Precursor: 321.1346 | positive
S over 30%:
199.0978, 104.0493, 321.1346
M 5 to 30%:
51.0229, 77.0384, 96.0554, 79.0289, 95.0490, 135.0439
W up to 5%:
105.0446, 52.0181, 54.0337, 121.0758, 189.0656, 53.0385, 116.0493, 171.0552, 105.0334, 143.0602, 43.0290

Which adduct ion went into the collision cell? [M+H]+
Which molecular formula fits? C18H16N4O2
Which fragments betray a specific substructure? 135.0439 = methylenedioxybenzyl or methoxybenzoyl, 77.0384 = phenyl
Anyone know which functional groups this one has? benzene ring, pyrimidine
Connectivity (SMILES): c1(-c2nc(N)c(Cc3ccc4c(c3)OCO4)c(N)n2)ccccc1
MS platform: Orbitrap ID-X, MSn scans merged into one pseudo-MS2
Collision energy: stepped or merged NCE 20/40/45/60
